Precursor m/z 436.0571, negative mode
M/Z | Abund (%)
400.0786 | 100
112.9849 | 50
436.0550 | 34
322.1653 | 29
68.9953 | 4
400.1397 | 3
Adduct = [M+Cl]-
Neutral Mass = 401.0877
Formula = C19H17ClFN5S
Precursor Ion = C19H17Cl2FN5S-
Fragments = 400.0786 C19H16ClFN5S-
Rdbe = 13
Class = Piperidines / Benzylpiperidines
Smiles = c1(F)ccc(CN2CCC(Nc3ncnc4sc(Cl)cc34)CC2)cc1C#N
Instrument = Orbitrap ID-X
Collision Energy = 15% (normalized)
